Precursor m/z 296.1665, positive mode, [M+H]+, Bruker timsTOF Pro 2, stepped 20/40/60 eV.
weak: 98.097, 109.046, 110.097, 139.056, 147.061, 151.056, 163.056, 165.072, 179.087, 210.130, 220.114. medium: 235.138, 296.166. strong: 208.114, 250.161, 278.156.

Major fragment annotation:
278.156 C16H21FNO2+, 250.161 C15H21FNO+, 208.114 C12H15FNO+
Any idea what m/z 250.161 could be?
C15H21FNO+
Formula:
C16H22FNO3
Sum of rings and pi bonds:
6
Annotated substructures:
amide; alcohol; methoxy; benzene ring; piperidine; aryl fluoride
SMILES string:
COc1cccc(C2CCN(C(=O)C(C)(C)O)CC2)c1F
